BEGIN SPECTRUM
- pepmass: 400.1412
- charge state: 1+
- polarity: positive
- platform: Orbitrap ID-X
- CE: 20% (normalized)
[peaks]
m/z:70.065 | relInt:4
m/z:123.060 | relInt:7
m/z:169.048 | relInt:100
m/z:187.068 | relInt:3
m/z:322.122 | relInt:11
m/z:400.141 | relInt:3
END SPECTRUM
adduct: [M+H]+
neutral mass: 399.1341
candidate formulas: C17H20F3N5OS (-0.4 ppm), C11H23Cl2F4N7 (+2.8 ppm), C12H23F2N7O2S2 (+4.1 ppm); 67 CHNOPSFCl formulas within 5 ppm
formula: C17H20F3N5OS
fragments: 169.048 C9H10FS+; 123.060 C8H8F+; 70.065 C4H8N+
groups: amide; secondary amine; thioether; benzene ring; pyrrolidine; aryl fluoride
smiles: CSCc1cc(F)ccc1CNC(=O)c1nnn(C2CCNC2)c1C(F)F
